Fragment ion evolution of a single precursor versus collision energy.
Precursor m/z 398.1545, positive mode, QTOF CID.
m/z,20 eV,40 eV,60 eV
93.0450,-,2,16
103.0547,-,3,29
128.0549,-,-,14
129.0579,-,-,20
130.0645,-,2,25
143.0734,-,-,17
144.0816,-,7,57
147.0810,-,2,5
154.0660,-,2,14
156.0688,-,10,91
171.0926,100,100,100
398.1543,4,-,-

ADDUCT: [M+H]+
FORMULA: C21H23N3O3S
SMILES: C1COc2ccc(CCS(=O)(=O)NC(C)c3ccccc3-n3cccn3)cc21
